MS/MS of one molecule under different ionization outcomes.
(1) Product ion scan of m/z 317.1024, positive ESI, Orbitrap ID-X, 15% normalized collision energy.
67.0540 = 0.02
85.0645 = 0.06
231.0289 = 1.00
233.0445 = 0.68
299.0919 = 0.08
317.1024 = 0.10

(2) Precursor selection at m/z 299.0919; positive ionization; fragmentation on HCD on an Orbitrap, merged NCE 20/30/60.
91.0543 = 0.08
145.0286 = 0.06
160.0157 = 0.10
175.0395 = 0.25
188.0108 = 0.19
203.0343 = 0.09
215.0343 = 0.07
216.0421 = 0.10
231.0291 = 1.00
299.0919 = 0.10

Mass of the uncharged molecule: 316.0951 from 317.1024 as [M+H]+, 316.0952 from 299.0919 as [M+H-H2O]+.
Q: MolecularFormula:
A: C17H16O6
Q: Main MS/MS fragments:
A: from the [M+H-H2O]+ precursor, 231.0291 C12H7O5+, 216.0421 C12H8O4+, 203.0343 C11H7O4+, 188.0108 C10H4O4+, 175.0395 C10H7O3+
Q: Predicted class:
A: Phenylpropanoids and polyketides > Coumarins and derivatives > Furanocoumarins
Q: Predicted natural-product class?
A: Shikimates and Phenylpropanoids; Coumarins; Furocoumarins
Q: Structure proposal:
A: C=C(C)C(O)COc1c2ccoc2c(OC)c2oc(=O)ccc12
Q: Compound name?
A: Apaensin
